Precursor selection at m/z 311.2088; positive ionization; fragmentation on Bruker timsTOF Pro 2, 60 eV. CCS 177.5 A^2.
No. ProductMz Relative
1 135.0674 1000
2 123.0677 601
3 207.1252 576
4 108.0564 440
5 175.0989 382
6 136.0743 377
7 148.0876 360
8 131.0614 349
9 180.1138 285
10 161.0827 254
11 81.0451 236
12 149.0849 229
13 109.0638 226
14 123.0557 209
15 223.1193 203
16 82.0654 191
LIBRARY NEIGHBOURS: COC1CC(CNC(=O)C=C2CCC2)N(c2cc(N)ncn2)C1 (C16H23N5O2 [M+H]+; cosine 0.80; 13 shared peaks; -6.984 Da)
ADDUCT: [M+H]+
FORMULA: C15H26N4O3
SMILES: CCC(CO)Nc1cc(N2CC(OC)CC2COC)ncn1
NAME: 2-({6-[(2S,4S)-4-methoxy-2-(methoxymethyl)pyrrolidin-1-yl]pyrimidin-4-yl}amino)butan-1-ol
